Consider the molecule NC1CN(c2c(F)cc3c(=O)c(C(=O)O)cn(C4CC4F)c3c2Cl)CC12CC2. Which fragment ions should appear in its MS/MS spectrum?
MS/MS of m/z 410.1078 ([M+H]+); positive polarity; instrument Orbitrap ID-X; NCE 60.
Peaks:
| m/z | rel. int. | ion |
|---|---|---|
| 59.0289 | 50 | C3H4F+ |
| 67.0539 | 32 | C5H7+ |
| 69.0695 | 26 | C5H9+ |
| 190.0462 | 29 |  |
| 194.0039 | 33 |  |
| 199.0427 | 39 |  |
| 206.0168 | 47 |  |
| 219.0489 | 24 |  |
| 221.9992 | 38 |  |
| 225.0460 | 26 |  |
| 226.0233 | 25 | C11H7ClF2N+ |
| 234.0117 | 42 | C12H6ClFNO+ |
| 254.0182 | 28 | C12H7ClF2NO+ |
| 262.0670 | 100 |  |
| 281.0295 | 28 | C13H8ClF2N2O+ |
| 290.0623 | 46 | C15H10F2NO3+ |
